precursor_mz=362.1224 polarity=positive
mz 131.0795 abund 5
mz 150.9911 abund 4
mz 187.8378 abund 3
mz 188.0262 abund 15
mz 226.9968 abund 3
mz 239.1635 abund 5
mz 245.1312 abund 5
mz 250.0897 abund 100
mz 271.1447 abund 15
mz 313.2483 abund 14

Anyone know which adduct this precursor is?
[M+H]+
Q: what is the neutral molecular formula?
C19H20FNO3S
What's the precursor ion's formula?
C19H21FNO3S+
Can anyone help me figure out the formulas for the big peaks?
239.1635 C17H21N+
Predicted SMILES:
Cc1ccc(CN(C(=O)c2ccccc2F)C2CCS(=O)(=O)C2)cc1
Which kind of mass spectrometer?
Bruker timsTOF Pro 2
Which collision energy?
20 eV
Collision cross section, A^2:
194.1
